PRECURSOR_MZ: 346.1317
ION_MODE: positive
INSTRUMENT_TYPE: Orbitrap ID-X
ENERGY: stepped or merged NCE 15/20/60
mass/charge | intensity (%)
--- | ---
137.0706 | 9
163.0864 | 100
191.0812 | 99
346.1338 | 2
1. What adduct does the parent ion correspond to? [M+H]+
2. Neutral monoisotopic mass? 345.1244
3. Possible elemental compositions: C18H20ClN3O2 (+0.1 ppm), C11H20ClN9S (-1.9 ppm), C13H20ClF4N3O (+3.8 ppm), C12H24FNO7S (-3.8 ppm), C16H25ClNO3P (-4.7 ppm); 28 CHNOPSFCl formulas within 5 ppm
4. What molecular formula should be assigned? C18H20ClN3O2
5. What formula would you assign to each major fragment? 191.0812 C10H11N2O2+, 163.0864 C9H11N2O+, 137.0706 C7H9N2O+
6. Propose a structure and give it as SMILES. c1cc(Cl)ccc1CCNC(=O)C(C)n1nc2c(cc1=O)CCC2
